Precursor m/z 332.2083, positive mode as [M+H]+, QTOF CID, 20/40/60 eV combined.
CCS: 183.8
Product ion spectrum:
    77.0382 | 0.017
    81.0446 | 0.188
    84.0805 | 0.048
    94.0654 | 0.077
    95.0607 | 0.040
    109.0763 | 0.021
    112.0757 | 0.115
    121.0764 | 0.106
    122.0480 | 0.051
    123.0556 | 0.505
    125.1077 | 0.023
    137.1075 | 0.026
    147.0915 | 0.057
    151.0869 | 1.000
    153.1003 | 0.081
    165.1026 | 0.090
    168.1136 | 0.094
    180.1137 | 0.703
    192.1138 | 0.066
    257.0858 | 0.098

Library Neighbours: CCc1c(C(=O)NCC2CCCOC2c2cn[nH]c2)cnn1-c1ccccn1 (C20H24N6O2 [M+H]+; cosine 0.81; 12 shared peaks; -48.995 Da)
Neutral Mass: 331.2008
Candidate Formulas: C9H27ClFN9O (-0.3 ppm), C17H25N5O2 (+0.6 ppm), C17H33NOS2 (+2.0 ppm), C12H25F4N5O (+4.5 ppm), C9H26FN7O5 (+9.3 ppm); 16 CHNOPSFCl formulas within 10 ppm
Formula: C17H25N5O2
Groups: amide, pyrazole
Smiles: CCn1nc(C)c(C(=O)NCC2CCCOC2c2cn[nH]c2)c1C
